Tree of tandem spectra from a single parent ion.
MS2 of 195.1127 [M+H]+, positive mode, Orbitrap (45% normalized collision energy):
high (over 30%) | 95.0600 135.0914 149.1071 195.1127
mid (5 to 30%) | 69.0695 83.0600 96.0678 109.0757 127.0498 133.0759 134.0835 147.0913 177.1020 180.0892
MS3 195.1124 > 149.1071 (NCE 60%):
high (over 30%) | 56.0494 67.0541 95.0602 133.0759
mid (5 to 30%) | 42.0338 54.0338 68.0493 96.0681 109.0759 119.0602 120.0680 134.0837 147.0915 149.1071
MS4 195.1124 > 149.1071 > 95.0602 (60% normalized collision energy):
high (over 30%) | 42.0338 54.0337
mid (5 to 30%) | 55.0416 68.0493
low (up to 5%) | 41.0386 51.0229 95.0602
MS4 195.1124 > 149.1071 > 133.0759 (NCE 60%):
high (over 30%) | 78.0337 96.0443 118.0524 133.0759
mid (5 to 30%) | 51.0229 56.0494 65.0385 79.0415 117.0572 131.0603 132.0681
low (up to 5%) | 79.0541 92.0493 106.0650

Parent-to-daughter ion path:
C10H15N2O2+ -(CH2O2)-> C9H13N2+ -(C4H6)-> C5H7N2+
C10H15N2O2+ -(CH2O2)-> C9H13N2+ -(CH4)-> C8H9N2+
1. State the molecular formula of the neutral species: C10H14N2O2
2. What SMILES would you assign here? Cc1cn2c(n1)C(C)CC(C(=O)O)C2
